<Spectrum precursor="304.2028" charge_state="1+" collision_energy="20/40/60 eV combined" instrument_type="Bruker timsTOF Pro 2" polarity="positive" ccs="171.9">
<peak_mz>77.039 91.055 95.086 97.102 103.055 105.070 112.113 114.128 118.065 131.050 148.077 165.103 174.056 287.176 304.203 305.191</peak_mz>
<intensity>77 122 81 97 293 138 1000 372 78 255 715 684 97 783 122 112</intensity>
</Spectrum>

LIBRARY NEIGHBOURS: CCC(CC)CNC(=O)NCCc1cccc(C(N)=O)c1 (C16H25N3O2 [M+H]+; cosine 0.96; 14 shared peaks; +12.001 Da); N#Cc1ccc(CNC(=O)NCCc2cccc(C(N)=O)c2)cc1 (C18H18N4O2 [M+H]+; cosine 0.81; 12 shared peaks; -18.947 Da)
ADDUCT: [M+H]+
FORMULA: C17H25N3O2
DIAGNOSTIC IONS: 91.055 = benzyl/tropylium
SMILES: NC(=O)c1cccc(CCNC(=O)NCCC2CCCC2)c1
